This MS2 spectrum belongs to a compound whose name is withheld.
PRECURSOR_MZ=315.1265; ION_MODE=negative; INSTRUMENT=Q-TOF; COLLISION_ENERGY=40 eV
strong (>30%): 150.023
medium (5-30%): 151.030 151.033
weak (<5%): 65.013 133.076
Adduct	[M-H]-
Fragments	151.033 C7H4FN2O-; 133.076 C8H9N2-; 65.013 C3HN2-
Formula	C16H17FN4O2
Groups	benzene ring; imidazole; aryl fluoride
Smiles	Cn1ccnc1C1OCCCC1Nc1nc2cc(F)ccc2o1
Name	5-fluoro-N-[(2S,3S)-2-(1-methyl-1H-imidazol-2-yl)oxan-3-yl]-1,3-benzoxazol-2-amine
